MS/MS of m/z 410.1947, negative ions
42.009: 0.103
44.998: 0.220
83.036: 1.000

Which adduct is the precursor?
[M+HCOO]-
So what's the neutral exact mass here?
365.1964
Proposed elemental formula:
C19H23N7O
Which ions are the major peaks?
83.036 C2H3N4-
Detected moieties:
amide; benzene ring; pyridine
What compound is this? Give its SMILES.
Cc1nnnn1C(Cc1ccccc1)C(=O)NCc1cccc(N(C)C)n1
Instrument:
Orbitrap ID-X
Collision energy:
60% (normalized)
